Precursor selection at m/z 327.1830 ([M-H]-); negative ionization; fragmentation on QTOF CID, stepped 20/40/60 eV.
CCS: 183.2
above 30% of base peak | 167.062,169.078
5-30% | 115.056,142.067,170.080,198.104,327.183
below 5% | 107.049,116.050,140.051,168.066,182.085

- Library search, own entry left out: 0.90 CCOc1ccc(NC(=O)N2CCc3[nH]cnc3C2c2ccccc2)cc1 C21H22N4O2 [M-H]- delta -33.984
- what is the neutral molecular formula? C18H24N4O2
- Write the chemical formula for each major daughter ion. 198.104 C12H12N3-, 169.078 C11H9N2-, 167.062 C11H7N2-, 142.067 C10H8N-, 115.056 C9H7-
- Any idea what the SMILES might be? C1CN(C(=O)NC(CC)COC)C(c2ccccc2)c2nc[nH]c21
- Common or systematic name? N-(1-methoxybutan-2-yl)-4-phenyl-1H,4H,5H,6H,7H-imidazo[4,5-c]pyridine-5-carboxamide
